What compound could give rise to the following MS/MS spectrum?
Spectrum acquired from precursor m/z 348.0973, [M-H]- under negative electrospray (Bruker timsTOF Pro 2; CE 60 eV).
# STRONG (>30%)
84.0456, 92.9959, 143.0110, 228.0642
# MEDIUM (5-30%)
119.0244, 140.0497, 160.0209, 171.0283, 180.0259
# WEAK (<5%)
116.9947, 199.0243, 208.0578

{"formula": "C17H14F3N3O2", "smiles": "O=C(Nc1ccccn1)c1cc(N2CCCC2=O)cc(C(F)(F)F)c1"}
